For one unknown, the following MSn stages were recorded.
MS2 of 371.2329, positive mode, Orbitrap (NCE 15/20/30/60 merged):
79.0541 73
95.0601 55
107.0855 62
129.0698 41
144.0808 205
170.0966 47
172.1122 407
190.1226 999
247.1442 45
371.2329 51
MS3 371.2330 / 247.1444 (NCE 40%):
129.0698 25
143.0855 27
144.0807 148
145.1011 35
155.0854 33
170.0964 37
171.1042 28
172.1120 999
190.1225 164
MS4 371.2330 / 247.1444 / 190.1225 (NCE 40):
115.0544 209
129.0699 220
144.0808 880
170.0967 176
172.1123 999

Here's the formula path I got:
C22H31N2O3+, minus C8H12O gives C14H19N2O2+, minus C2H3NO gives C12H16NO+
1. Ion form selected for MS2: [M+H]+
2. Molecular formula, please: C22H30N2O3
3. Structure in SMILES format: O=C(CCC1CCCC1)NCC(=O)N1CCCC2(C1)OCc1ccccc12
